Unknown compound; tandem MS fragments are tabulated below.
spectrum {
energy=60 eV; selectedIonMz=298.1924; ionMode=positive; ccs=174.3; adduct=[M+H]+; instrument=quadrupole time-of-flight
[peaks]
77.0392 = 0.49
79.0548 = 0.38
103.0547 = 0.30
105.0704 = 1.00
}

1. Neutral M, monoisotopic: 297.1841
2. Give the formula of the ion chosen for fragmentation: C18H24N3O+
3. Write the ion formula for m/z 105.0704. C8H9+
4. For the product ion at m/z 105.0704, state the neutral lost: C10H15N3O
5. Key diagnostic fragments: 77.0392 = phenyl
6. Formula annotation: C18H23N3O
7. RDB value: 9
8. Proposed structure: Cc1cccc(Cn2nc(C(C)(C)C)c(CCC#N)c2O)c1
